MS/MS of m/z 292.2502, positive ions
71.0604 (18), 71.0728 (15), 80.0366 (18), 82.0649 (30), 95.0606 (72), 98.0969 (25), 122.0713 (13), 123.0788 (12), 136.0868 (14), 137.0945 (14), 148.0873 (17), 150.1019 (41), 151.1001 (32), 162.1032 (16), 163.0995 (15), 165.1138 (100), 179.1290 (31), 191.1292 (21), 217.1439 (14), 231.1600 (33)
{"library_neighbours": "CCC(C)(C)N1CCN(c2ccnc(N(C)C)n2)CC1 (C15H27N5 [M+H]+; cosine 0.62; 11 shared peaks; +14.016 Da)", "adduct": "[M+H]+", "formula": "C16H29N5", "precursor_ion": "C16H30N5+", "fragments": "231.1600 C13H19N4+; 179.1290 C9H15N4+; 165.1138 C8H13N4+; 150.1019 C8H12N3+; 82.0649 C5H8N+", "smiles": "CC(C)c1cc(NCC(C2CC2)N(C)C)nc(N(C)C)n1", "name": "N4-[2-cyclopropyl-2-(dimethylamino)ethyl]-N2,N2-dimethyl-6-(propan-2-yl)pyrimidine-2,4-diamine", "instrument": "Bruker timsTOF Pro 2", "collision_energy": "60 eV", "ccs": "181.0"}
